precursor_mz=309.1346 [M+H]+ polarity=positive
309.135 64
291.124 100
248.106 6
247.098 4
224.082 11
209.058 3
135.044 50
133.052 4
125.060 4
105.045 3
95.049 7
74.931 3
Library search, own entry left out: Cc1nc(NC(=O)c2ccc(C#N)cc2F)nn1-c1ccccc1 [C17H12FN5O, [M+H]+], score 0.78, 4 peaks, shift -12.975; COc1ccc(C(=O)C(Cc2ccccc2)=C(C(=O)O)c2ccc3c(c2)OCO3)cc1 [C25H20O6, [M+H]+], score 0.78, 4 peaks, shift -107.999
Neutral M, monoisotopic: 308.1273
Which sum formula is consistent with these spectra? C17H16N4O2
Determine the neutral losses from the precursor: H2O (water) to 291.124
Motif-indicating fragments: 135.044 = methylenedioxybenzyl or methoxybenzoyl
Calc. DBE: 12
Translate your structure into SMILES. COc1ccc(C(=O)Nc2cccn3nc(C4CC4)nc23)cc1
Putative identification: N-{2-CYCLOPROPYL-[1,2,4]TRIAZOLO[1,5-A]PYRIDIN-8-YL}-4-METHOXYBENZAMIDE
Instrument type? Orbitrap ID-X
Energy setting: NCE 20/30/60 merged
